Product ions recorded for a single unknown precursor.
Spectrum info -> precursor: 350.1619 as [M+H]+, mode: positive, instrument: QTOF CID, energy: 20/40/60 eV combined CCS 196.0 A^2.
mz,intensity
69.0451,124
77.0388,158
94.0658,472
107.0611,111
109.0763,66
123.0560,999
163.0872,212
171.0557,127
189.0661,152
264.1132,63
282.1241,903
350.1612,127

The [M+H]+ assignment implies a neutral mass of 350.1619 - 1.0073 = 349.1546 Da.
Taking C19H19N5O2 from the 55 candidates at 10 ppm (+2.1 ppm error, RDBE 13).
Sub-formulas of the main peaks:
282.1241 C16H16N3O2+, loss of C3H4N2
189.0661 C10H9N2O2+, loss of C9H11N3
171.0557 C10H7N2O+, loss of C9H13N3O
163.0872 C9H11N2O+, loss of C10H9N3O
123.0560 C6H7N2O+, loss of C13H13N3O
94.0658 C6H8N+, loss of C13H12N4O2
77.0388 C6H5+, loss of C13H15N5O2; phenyl
Suggested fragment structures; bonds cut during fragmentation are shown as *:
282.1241 *CCC(=O)Nc1ccc(NC(=O)Nc2ccccc2)cc1
189.0661 *CCC(=O)Nc1ccc(NC(*)=O)cc1
163.0872 *CCC(=O)Nc1ccc(N*)cc1
123.0560 *C(=O)CCn1cccn1
We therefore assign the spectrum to O=C(CCn1cccn1)Nc1ccc(NC(=O)Nc2ccccc2)cc1, a compound of formula C19H19N5O2.
